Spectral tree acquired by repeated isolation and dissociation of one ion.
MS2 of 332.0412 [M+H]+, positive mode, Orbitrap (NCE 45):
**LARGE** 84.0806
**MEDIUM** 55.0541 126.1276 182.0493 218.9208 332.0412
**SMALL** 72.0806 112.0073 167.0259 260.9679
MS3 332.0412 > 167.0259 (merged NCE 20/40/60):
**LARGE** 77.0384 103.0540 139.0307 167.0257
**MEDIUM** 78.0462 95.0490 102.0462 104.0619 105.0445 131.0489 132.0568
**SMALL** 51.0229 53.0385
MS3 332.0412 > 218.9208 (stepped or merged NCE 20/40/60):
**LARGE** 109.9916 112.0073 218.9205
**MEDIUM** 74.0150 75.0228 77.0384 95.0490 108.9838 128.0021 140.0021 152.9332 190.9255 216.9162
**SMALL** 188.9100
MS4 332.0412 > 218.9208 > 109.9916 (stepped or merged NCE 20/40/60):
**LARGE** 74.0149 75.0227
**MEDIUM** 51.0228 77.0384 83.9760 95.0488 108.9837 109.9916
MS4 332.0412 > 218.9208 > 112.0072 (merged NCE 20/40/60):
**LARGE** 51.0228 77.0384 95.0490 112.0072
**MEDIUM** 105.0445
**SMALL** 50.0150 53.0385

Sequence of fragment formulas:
C14H20BrClNO+ -(C5H12BrN)-> C9H8ClO+
C14H20BrClNO+ -(C7H15N)-> C7H5BrClO+ -(CH2BrO)-> C6H3Cl+
C14H20BrClNO+ -(C7H15N)-> C7H5BrClO+ -(CBrO)-> C6H5Cl+
Formula	C14H19BrClNO
Name	1-[4-(4-bromo-2-chlorophenoxy)butyl]pyrrolidine
Smiles	Clc1cc(Br)ccc1OCCCCN1CCCC1
